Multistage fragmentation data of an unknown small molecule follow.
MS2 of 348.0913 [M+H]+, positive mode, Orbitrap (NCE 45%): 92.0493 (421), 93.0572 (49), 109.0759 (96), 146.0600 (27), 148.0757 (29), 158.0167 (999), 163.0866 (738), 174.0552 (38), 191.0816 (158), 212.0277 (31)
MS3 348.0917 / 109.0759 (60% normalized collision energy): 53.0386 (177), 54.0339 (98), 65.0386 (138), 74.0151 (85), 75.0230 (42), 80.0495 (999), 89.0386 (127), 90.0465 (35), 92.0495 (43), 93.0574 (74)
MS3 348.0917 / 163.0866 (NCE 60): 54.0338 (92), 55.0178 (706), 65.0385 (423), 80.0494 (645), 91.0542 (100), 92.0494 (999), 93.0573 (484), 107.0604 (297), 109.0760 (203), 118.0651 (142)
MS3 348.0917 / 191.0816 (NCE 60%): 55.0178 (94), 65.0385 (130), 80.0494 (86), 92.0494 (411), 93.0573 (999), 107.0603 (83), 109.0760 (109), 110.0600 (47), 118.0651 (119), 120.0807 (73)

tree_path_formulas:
C17H16ClFN3O2+, minus C11H7ClFNO2 gives C6H9N2+
C17H16ClFN3O2+, minus C8H5ClFNO gives C9H11N2O+
C17H16ClFN3O2+, minus C7H5ClFN gives C10H11N2O2+
Q: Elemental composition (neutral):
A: C17H15ClFN3O2
Q: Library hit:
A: EiM08-09420
Q: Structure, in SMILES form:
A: O=C(NCc1cccnc1)C1CC(=O)N(c2ccc(Cl)c(F)c2)C1
